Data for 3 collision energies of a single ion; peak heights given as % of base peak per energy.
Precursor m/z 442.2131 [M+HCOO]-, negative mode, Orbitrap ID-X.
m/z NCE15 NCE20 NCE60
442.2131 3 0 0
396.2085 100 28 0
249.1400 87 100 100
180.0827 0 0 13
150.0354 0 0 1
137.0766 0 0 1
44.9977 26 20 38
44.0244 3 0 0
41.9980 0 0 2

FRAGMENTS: 396.2085 C23H27FN3O2-; 180.0827 C10H11FNO-
FORMULA: C23H28FN3O2
SMILES: CC1(C(=O)NCc2ccc(F)cc2)CCCN(C(=O)NCCc2ccccc2)C1
NAME: N3-[(4-FLUOROPHENYL)METHYL]-3-METHYL-N1-(2-PHENYLETHYL)PIPERIDINE-1,3-DICARBOXAMIDE
